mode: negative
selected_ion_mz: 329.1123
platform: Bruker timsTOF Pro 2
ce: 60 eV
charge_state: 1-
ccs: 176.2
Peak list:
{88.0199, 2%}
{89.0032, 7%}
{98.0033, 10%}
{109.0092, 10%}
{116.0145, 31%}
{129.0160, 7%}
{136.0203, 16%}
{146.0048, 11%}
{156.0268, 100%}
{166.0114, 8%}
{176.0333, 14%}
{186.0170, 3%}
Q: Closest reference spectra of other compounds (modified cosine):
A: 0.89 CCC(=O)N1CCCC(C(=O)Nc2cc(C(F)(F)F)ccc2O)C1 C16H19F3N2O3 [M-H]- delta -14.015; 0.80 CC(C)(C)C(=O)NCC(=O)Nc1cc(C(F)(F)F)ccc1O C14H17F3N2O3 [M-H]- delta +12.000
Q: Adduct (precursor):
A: [M-H]-
Q: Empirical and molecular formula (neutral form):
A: C15H17F3N2O3
Q: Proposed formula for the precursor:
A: C15H16F3N2O3-
Q: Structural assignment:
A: CC(NC(=O)C1CCC1)C(=O)Nc1cc(C(F)(F)F)ccc1O
Q: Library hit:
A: 2-(cyclobutylformamido)-N-[2-hydroxy-5-(trifluoromethyl)phenyl]propanamide
